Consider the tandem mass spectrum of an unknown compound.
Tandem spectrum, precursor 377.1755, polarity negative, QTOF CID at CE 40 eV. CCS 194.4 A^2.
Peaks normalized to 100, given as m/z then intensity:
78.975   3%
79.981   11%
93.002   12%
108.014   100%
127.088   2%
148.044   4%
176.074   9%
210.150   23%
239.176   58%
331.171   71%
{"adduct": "[M+HCOO]-", "formula": "C15H28N2O4S", "smiles": "CCS(=O)(=O)N1CCC(C(=O)NC2CCOC(C)(C)C2)CC1"}
